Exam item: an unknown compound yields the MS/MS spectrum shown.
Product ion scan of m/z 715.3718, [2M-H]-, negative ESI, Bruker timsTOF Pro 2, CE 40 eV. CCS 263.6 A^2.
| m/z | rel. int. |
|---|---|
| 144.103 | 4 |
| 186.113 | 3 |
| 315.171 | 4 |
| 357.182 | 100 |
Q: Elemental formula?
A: C20H26N2O4
Q: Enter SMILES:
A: CC(=O)N1C=Cc2ccccc2C1CC(=O)NCC(CC(C)C)C(=O)O
